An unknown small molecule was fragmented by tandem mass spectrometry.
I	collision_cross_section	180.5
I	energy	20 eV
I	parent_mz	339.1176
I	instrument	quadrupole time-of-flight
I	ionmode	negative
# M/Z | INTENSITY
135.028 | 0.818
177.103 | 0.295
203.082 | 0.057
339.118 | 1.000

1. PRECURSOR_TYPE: [M-H]-
2. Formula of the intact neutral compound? C19H20N2O2S
3. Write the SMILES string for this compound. Cc1cccc(C(=O)NCCNC(=O)C2CSc3ccccc32)c1
